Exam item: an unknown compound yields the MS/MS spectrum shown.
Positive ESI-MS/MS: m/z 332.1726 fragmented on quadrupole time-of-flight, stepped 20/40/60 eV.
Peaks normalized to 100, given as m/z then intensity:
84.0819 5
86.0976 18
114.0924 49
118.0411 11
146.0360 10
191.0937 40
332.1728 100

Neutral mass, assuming [M+H]+: 332.1726 - 1.0073 = 331.1653 Da.
Candidates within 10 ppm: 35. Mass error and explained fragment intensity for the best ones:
C13H22FN5O4 -0.8 ppm, 100%
C14H26N3O4P -2.3 ppm, 100%
C16H21N5O3 +2.7 ppm, 100%
C15H26ClN3O3 -2.9 ppm, 100%
Fragment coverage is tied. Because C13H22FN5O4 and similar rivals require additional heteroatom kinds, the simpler C16H21N5O3 is chosen (+2.7 ppm; RDBE 9).
Explaining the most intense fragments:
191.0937 C9H11N4O+, loss of C7H11NO2
146.0360 C7H4N3O+, loss of C9H18N2O2
118.0411 C6H4N3+, loss of C10H18N2O3
114.0924 C6H12NO+, loss of C10H10N4O2
86.0976 C5H12N+, loss of C11H10N4O3
Product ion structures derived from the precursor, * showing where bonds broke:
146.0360 *c1ccc(-c2noc(*)n2)cn1
114.0924 *C1CN(C)CC(C)O1
86.0976 *CN(C)CC(*)C
Formula C16H21N5O3 - structure CC1CN(C)CC(c2nc(-c3ccc(C(=O)N(C)C)nc3)no2)O1.
